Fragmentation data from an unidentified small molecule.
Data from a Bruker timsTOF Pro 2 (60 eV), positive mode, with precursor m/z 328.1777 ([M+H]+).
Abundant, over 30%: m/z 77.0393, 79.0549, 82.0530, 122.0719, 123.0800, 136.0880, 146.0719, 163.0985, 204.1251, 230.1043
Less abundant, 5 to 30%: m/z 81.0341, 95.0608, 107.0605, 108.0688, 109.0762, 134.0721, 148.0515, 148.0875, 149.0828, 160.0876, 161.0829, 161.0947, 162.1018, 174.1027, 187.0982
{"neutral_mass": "327.1695", "precursor_ion": "C17H22N5O2+", "fragments": "230.1043 C11H12N5O+; 204.1251 C10H14N5+; 146.0719 C8H8N3+; 134.0721 C7H8N3+; 122.0719 C6H8N3+; 82.0530 C4H6N2+; 79.0549 C6H7+; 77.0393 C6H5+", "formula": "C17H21N5O2", "rdbe": "10", "groups": "amide; pyrazole; pyrimidine", "smiles": "Cc1cc(-n2nc(C)cc2NC(=O)C2CC3CCC2O3)nc(C)n1"}
